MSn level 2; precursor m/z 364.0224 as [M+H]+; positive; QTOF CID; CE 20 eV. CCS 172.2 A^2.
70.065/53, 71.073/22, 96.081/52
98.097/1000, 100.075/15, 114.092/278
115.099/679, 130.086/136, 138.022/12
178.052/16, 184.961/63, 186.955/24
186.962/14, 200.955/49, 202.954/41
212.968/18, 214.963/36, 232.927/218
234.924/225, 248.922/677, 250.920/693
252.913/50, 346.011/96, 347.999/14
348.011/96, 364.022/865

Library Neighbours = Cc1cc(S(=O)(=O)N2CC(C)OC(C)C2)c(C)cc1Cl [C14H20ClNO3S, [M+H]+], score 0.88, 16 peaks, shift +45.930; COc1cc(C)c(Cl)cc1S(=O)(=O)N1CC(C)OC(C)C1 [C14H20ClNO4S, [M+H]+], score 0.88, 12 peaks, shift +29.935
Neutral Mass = 363.0140
Formula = C13H18BrNO4S
Name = 4-(3-bromo-4-methoxybenzenesulfonyl)-2,6-dimethylmorpholine
Smiles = COc1ccc(S(=O)(=O)N2CC(C)OC(C)C2)cc1Br
